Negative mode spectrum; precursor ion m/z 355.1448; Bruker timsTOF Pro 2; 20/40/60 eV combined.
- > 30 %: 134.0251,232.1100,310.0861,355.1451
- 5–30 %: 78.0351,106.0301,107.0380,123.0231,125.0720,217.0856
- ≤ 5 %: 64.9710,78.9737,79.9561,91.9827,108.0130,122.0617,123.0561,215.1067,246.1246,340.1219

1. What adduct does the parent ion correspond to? [M-H]-
2. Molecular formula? C15H24N4O4S
3. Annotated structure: N1(S(=O)(=O)N(C)C)CCN(CC(=O)Nc2ccc(OC)cc2)CC1
